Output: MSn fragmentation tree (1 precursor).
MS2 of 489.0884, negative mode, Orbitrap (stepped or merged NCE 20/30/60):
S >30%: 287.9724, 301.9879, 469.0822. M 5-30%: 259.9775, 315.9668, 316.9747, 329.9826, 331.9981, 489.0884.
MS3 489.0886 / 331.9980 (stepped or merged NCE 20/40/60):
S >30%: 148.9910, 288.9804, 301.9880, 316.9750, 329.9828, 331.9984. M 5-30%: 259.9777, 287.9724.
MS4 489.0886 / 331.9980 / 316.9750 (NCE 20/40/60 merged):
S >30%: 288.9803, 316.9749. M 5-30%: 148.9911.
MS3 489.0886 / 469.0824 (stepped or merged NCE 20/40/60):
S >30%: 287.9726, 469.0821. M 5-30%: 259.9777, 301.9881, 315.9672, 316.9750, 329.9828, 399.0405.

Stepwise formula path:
C23H20Cl2FN4O3-, minus C8H12FNO gives C15H8Cl2N3O2-, minus CH3 gives C14H5Cl2N3O2-
C23H20Cl2FN4O3-, minus FH gives C23H19Cl2N4O3-
Question: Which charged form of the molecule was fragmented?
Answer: [M-H]-
Question: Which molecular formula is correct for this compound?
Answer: C23H21Cl2FN4O3
Question: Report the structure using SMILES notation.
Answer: C=CC(=O)N1CCC(Oc2cc3c(Nc4ccc(Cl)c(Cl)c4F)ncnc3cc2OC)CC1
Question: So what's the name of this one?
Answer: Poziotinib
